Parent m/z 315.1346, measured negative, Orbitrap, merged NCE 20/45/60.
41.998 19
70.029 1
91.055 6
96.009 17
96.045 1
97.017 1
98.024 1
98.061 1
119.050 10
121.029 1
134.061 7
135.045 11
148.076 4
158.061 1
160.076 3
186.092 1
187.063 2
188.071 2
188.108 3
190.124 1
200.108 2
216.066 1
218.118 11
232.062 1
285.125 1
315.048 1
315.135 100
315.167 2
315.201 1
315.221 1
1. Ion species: [M-H]-
2. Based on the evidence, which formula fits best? C17H20N2O4
3. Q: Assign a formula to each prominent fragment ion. 218.118 C13H16NO2-; 134.061 C8H8NO-; 119.050 C8H7O-; 96.009 C4H2NO2-; 41.998 CNO-
4. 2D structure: O=C1CC(Cc2ccc(C(=O)N3CCCC3CO)cc2)C(=O)N1
